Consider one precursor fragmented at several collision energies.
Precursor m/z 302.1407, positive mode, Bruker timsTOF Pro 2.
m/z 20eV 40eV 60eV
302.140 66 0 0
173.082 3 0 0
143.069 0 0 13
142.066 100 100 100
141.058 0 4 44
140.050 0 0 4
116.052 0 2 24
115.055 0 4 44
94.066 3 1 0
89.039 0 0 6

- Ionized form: [M+H]+
- Molecular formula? C18H15N5
- Top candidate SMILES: c1cc(NCc2cccc3cccnc23)cc(-c2nnc[nH]2)c1
